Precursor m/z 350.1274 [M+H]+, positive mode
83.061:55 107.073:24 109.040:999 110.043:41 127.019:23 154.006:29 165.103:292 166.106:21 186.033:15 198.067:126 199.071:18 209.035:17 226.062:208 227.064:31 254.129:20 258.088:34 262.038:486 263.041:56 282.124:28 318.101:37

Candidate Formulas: C9H22Cl2FN7O2 (+1.5 ppm), C17H20ClN3O3 (+2.3 ppm), C14H21ClF5NO (-8.8 ppm); 81 CHNOPSFCl formulas within 10 ppm
Formula: C17H20ClN3O3
Fragments: 262.038 C12H9ClN3O2+; 226.062 C12H8N3O2+; 198.067 C11H8N3O+; 165.103 C9H13N2O+; 109.040 C5H5N2O+
Rdbe: 9
Groups: ester, amide, methoxy, benzene ring, pyrazole, aryl chloride
Smiles: COC(=O)c1cccc(NC(=O)c2cnn(CC(C)C)c2C)c1Cl
Name: methyl 2-chloro-3-[5-methyl-1-(2-methylpropyl)-1H-pyrazole-4-amido]benzoate
Instrument: Bruker timsTOF Pro 2
Collision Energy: 40 eV
Ccs: 185.4
